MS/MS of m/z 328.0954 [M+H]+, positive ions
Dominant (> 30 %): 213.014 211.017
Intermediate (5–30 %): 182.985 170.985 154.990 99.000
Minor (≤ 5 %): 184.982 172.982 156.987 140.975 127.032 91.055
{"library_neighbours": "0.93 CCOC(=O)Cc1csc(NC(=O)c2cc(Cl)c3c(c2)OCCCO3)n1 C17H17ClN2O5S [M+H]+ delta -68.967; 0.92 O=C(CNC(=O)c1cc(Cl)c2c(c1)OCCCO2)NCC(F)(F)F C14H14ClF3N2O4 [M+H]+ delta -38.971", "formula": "C15H18ClNO5", "precursor_ion": "C15H19ClNO5+", "fragments": "211.017 C10H8ClO3+; 182.985 C8H4ClO3+; 170.985 C7H4ClO3+", "rdbe": "7", "name": "methyl 2-[(9-chloro-3,4-dihydro-2H-1,5-benzodioxepin-7-yl)formamido]-2-methylpropanoate", "smiles": "COC(=O)C(C)(C)NC(=O)c1cc(Cl)c2c(c1)OCCCO2", "instrument": "Bruker timsTOF Pro 2", "collision_energy": "stepped 20/40/60 eV", "ccs": "176.7"}
